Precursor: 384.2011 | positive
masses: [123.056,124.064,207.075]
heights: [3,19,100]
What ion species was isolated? [M+H]+
Anyone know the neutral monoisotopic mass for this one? 383.1933
What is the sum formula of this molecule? C18H24F3N5O
Identify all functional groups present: tertiary amine; pyridine; pyrrolidine; pyrazole; trifluoromethyl
Canonical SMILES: Cc1nn(C)c(OCC(F)(F)F)c1CN1CCC(CNc2ccccn2)C1
Identify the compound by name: N-[(1-{[1,3-dimethyl-5-(2,2,2-trifluoroethoxy)-1H-pyrazol-4-yl]methyl}pyrrolidin-3-yl)methyl]pyridin-2-amine
Instrument: Bruker timsTOF Pro 2
CE: 40 eV
Collision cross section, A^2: 181.6
